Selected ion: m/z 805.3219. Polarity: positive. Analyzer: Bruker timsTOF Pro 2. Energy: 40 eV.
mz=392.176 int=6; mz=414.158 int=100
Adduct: [2M+Na]+
Formula: C18H25N5O3S
